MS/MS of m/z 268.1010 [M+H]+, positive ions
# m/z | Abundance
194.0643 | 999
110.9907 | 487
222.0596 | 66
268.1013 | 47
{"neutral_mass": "267.0929", "formula": "C13H17NO3S", "fragments": "222.0596 C11H12NO2S+; 194.0643 C10H12NOS+; 110.9907 C5H3OS+", "smiles": "C1CCC(C)(C(=O)OCC)N1C(=O)c1cccs1", "instrument": "Bruker timsTOF Pro 2", "collision_energy": "20 eV", "ccs": "155.3"}
